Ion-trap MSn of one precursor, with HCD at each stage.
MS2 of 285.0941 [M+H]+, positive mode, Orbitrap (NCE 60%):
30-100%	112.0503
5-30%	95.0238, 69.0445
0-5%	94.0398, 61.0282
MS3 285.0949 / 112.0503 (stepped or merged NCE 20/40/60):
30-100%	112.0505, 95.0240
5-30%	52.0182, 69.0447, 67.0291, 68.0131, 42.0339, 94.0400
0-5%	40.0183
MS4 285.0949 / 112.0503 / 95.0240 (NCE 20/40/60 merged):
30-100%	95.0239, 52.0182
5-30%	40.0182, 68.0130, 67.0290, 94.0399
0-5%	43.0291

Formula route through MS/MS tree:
C9H13N6O5+, minus C5H7N3O4 gives C4H6N3O+, minus H3N gives C4H3N2O+
{"formula": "C9H12N6O5", "name": "4'-Azidocytidine", "smiles": "[N-]=[N+]=NC1(CO)OC(n2ccc(N)nc2=O)C(O)C1O"}
